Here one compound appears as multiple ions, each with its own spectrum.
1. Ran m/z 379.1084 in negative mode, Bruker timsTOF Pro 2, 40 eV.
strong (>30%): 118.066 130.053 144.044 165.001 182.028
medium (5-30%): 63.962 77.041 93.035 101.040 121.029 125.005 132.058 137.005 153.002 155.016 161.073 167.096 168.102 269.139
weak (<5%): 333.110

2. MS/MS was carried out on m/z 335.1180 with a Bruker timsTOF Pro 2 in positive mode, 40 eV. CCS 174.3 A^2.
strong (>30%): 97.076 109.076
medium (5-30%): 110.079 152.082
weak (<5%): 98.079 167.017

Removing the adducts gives 334.1102 from 379.1084 as [M+HCOO]-; 334.1107 from 335.1180 as [M+H]+.
Q: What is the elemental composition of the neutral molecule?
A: C15H18N4O3S
Q: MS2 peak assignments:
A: from the [M+HCOO]- precursor, 182.028 C8H8NO2S-, 165.001 C8H5O2S-, 130.053 C8H6N2-, 118.066 C8H8N-, 101.040 C8H5-
Q: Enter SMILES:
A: S1(=O)(=O)CC(NC(=O)NCc2cnn(C)c2C)c2ccccc21
